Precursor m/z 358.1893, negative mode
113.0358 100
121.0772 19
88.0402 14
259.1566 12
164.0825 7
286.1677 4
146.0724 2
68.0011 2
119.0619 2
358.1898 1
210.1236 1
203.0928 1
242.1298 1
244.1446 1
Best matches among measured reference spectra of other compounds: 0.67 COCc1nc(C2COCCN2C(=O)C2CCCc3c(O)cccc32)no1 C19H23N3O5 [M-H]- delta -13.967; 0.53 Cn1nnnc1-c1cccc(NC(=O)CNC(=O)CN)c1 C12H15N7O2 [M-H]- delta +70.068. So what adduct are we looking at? [M-H]-. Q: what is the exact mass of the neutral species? 359.1957. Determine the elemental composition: C18H25N5O3. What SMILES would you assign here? o1nc(C2CCCCCN2C(=O)c2[nH]nc3c2CCCC3)nc1COC. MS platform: Bruker timsTOF Pro 2. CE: 40 eV. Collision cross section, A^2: 192.0.
